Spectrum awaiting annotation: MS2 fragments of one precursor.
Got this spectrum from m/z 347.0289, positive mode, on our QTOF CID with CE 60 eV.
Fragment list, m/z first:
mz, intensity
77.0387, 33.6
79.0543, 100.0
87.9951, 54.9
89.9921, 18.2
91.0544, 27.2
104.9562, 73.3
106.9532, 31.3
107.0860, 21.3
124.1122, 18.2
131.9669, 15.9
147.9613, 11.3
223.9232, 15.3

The [M+H]+ assignment implies a neutral mass of 347.0289 - 1.0073 = 346.0216 Da.
Taking C13H15ClN2O3S2 from the 141 candidates at 10 ppm (+1.0 ppm error, RDBE 7).
Fragment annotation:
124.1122 C8H14N+, loss of C5H2ClNO3S2
107.0860 C8H11+, loss of C5H5ClN2O3S2
91.0544 C7H7+, loss of C6H9ClN2O3S2
79.0543 C6H7+, loss of C7H9ClN2O3S2
77.0387 C6H5+, loss of C7H11ClN2O3S2
Fragment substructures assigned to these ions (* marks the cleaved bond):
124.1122 *NC1C2C3CCC(C3)C12
107.0860 *C1C2C3CCC(C3)C12
91.0544 *C1C2CCC(C2)C1*
Final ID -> NS(=O)(=O)c1sc(Cl)cc1C(=O)NC1C2C3CCC(C3)C12 | C13H15ClN2O3S2
